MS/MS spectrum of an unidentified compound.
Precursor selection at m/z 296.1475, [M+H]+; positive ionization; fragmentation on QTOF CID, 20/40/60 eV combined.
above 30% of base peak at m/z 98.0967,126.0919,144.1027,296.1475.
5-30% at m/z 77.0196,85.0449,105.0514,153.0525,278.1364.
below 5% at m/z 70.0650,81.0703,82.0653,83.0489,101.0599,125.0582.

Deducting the [M+H]+ adduct from the precursor gives 296.1475 - 1.0073 = 295.1402 Da.
Accurate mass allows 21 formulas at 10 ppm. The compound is C13H20F3NO3 (+2.4 ppm, 3 rings plus double bonds).
With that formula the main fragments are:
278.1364 C13H19F3NO2+, loss of water (H2O)
153.0525 C6H8F3O+, loss of C7H13NO2
144.1027 C7H14NO2+, loss of C6H7F3O
126.0919 C7H12NO+, loss of C6H9F3O2
105.0514 C5H7F2+, loss of C8H14FNO3
98.0967 C6H12N+, loss of C7H9F3O3
85.0449 C5H6F+, loss of C8H15F2NO3
77.0196 C3H3F2+, loss of C10H18FNO3
Substructures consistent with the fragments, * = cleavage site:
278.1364 *C(=O)C1CCCN(C(=O)CC(C)(C)C(F)(F)F)C1C
153.0525 *C(=O)CC(C)(C)C(F)(F)F
144.1027 *N1CCCC(C(=O)O)C1C
98.0967 *C1CCCN(*)C1C
So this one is rac-(2R,3R)-2-methyl-1-(4,4,4-trifluoro-3,3-dimethylbutanoyl)piperidine-3-carboxylic acid, C13H20F3NO3, with SMILES CC1C(C(=O)O)CCCN1C(=O)CC(C)(C)C(F)(F)F.
